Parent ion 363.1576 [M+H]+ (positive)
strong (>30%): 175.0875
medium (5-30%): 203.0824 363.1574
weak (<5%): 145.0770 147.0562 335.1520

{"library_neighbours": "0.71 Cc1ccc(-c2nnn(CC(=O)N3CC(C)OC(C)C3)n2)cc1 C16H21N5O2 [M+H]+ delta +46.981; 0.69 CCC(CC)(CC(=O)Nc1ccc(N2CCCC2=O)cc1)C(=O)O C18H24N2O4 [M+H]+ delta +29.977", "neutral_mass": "362.1491", "candidate_formulas": "C18H31ClOS2 (-0.4 ppm), C14H28ClFO7 (-1.2 ppm), C19H18N6O2 (+3.3 ppm), C15H24ClFN4O3 (-4.9 ppm), C21H27ClOS (+8.9 ppm); 91 CHNOPSFCl formulas within 10 ppm", "formula": "C19H18N6O2", "fragments": "203.0824 C11H11N2O2+, 175.0875 C10H11N2O+", "groups": "amide, benzene ring, imidazole", "smiles": "CCn1c(=O)n(CC(=O)Nc2cccc(-n3ccnn3)c2)c2ccccc21", "name": "2-(3-ethyl-2-oxo-2,3-dihydro-1H-1,3-benzodiazol-1-yl)-N-[3-(1H-1,2,3-triazol-1-yl)phenyl]acetamide", "instrument": "Bruker timsTOF Pro 2", "collision_energy": "20 eV", "ccs": "197.6"}
